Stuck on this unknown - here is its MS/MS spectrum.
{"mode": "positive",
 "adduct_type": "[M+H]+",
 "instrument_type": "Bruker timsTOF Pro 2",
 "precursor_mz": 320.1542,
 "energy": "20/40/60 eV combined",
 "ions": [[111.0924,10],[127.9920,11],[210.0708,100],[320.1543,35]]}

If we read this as [M+H]+, the neutral should be 320.1542 - 1.0073 = 319.1469 Da.
There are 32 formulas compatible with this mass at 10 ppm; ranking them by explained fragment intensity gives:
C15H21N5OS +0.8 ppm, 100%
C14H23ClFN3O2 +2.0 ppm, 100%
C12H22FN5O2S -2.8 ppm, 100%
C13H26N3O2PS -4.4 ppm, 100%
Tie-break: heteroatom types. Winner C15H21N5OS (+0.8 ppm, RDBE 8); runner-up C14H23ClFN3O2 needs more element kinds.
Can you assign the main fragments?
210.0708 C9H12N3OS+, loss of C6H10N2
127.9920 C3H2N3OS+, loss of C12H20N2
111.0924 C6H11N2+, loss of C9H11N3OS
The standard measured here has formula C15H21N5OS and structure N#CCCN(C(=O)Nc1nnc(C2CCCCC2)s1)C1CC1.
